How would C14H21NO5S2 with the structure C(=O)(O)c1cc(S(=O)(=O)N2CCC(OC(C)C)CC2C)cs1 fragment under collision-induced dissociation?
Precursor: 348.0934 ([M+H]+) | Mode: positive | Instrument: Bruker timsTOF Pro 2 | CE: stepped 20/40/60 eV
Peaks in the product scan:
picco 288.038: 100
picco 190.947: 69
picco 219.974: 45
picco 233.990: 24
picco 154.991: 13
picco 82.995: 11
picco 126.987: 9
picco 81.069: 7
picco 235.988: 7
picco 142.978: 6
picco 97.088: 6
picco 84.972: 4
